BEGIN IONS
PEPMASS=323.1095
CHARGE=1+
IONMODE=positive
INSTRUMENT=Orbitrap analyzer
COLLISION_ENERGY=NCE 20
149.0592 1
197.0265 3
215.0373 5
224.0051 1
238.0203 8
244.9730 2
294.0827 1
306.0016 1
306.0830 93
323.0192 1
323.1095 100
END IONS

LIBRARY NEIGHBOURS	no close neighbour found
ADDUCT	[M+H]+
NEUTRAL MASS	322.1019
CANDIDATE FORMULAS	C15H19ClN4S (+1.0 ppm), C20H18O2S (-1.6 ppm), C14H17F3O5 (-1.8 ppm), C7H14F4N6O4 (+3.0 ppm), C13H18N6S2 (-3.8 ppm); 30 CHNOPSFCl formulas within 5 ppm
FORMULA	C15H19ClN4S
FRAGMENTS	306.0830 C15H17ClN3S+; 238.0203 C10H9ClN3S+
RDBE	8
SMILES	CC(N)C1CCCN(c2ccc(-c3ccc(Cl)s3)nn2)C1
